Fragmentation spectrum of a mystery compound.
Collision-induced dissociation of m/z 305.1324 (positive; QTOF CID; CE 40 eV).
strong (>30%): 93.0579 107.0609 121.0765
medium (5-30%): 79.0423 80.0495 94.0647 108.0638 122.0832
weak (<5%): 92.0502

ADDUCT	[M+H]+
NEUTRAL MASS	304.1245
PRECURSOR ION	C16H21N2O2S+
FRAGMENTS	121.0765 C7H9N2+, 107.0609 C6H7N2+, 93.0579 C6H7N+, 92.0502 C6H6N+, 79.0423 C5H5N+
FORMULA	C16H20N2O2S
RDBE	8
GROUPS	sulfonamide; benzene ring; pyridine
SMILES	Cc1cc(C)c(S(=O)(=O)N(C)Cc2cccnc2)c(C)c1
